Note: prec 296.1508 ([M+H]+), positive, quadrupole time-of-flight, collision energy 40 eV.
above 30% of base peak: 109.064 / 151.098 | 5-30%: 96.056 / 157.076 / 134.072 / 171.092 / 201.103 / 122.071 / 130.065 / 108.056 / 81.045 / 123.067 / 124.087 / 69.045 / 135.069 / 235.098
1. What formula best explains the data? C16H17N5O
2. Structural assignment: N#Cc1cccc(C2CN(Cc3nccc(N)n3)CCO2)c1
3. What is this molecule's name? 3-{4-[(4-aminopyrimidin-2-yl)methyl]morpholin-2-yl}benzonitrile
